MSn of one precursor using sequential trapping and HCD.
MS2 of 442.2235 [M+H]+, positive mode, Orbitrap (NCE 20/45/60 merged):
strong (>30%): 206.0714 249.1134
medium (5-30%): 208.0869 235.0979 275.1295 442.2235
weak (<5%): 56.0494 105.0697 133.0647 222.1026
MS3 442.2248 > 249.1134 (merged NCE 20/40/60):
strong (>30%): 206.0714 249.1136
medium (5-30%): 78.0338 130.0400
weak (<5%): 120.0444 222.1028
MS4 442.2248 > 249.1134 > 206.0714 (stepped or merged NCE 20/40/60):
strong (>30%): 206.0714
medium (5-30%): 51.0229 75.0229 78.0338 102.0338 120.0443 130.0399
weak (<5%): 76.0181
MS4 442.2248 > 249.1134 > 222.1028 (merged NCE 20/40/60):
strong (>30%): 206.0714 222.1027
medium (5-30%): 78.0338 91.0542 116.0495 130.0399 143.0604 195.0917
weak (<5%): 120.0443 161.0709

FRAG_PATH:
C26H28N5O2+ -(C11H15NO2)-> C15H13N4+ -(C2H5N)-> C13H8N3+
C26H28N5O2+ -(C11H15NO2)-> C15H13N4+ -(CHN)-> C14H12N3+
{"formula": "C26H27N5O2", "smiles": "OC(COc1ccccc1)CN1CCN(c2nc(-c3cccnc3)nc3ccccc23)CC1"}
